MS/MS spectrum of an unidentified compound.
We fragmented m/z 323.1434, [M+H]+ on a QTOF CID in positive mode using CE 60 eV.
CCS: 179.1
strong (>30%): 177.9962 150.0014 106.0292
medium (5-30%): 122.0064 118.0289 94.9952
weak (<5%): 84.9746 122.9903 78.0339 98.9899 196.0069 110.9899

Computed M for [M+H]+: 323.1434 - 1.0073 = 322.1361
44 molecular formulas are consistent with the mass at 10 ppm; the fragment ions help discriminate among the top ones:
C10H21F3N2O6 +3.0 ppm, 64%
C16H22N2O3S +3.1 ppm, 100%
C11H23ClN6OS +5.8 ppm, 42%
Most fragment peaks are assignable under C16H22N2O3S, so it is kept (+3.1 ppm, RDBE 7).
Major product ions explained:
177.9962 C8H4NO2S+, loss of C8H19NO
150.0014 C7H4NOS+, loss of C9H19NO2
122.0064 C6H4NS+, loss of C10H19NO3
Which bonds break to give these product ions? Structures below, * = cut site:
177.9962 *C(=O)c1csc(-c2ccoc2)n1
150.0014 *c1csc(-c2ccoc2)n1
The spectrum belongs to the C16H22N2O3S compound CCOC(CCNC(=O)c1csc(-c2ccoc2)n1)C(C)C.
